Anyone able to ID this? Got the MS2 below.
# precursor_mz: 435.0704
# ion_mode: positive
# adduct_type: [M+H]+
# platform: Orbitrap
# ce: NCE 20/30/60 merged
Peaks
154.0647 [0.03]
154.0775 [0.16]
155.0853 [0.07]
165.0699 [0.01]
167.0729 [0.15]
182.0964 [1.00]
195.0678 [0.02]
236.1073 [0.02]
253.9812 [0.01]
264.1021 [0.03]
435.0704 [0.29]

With [M+H]+ as the ion type, we get M = 435.0704 - 1.0073 = 434.0631.
Elemental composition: C23H19BrN2O2, +0.3 ppm, RDBE 15.
Fragments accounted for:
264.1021 C17H14NO2+, loss of C6H6BrN
182.0964 C13H12N+, loss of C10H8BrNO2
167.0729 C12H9N+, loss of C11H11BrNO2
155.0853 C12H11+, loss of C11H9BrN2O2
154.0775 C12H10+, loss of C11H10BrN2O2
Product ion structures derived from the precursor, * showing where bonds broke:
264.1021 *C(=O)C1CC(=O)N(c2ccc3c4c(cccc24)CC3)C1
182.0964 *CN(*)c1ccc2c3c(cccc13)CC2
167.0729 *N(*)c1ccc2c3c(cccc13)CC2
155.0853 *c1ccc2c3c(cccc13)CC2
Formula C23H19BrN2O2 - structure O=C(Nc1ccccc1Br)C1CC(=O)N(c2ccc3c4c(cccc24)CC3)C1.
Exact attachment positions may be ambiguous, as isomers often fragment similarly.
